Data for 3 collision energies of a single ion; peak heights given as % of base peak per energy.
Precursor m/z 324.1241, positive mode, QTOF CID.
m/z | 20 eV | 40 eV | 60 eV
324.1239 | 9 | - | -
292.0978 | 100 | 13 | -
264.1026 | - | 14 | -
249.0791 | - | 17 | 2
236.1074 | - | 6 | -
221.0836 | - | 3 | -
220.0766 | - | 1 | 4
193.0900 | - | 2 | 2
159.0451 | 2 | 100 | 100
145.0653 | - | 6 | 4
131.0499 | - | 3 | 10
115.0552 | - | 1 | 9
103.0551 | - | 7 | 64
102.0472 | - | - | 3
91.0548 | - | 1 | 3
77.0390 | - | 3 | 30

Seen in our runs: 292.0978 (C18H14NO3+) tops the low-energy scan, 159.0451 (C10H7O2+) tops the high-energy scan.
{"adduct": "[M+H]+", "formula": "C19H17NO4", "smiles": "COC(=O)c1ccc(C)c(NC(=O)c2oc3ccccc3c2C)c1", "name": "methyl 4-methyl-3-(3-methyl-1-benzofuran-2-amido)benzoate"}
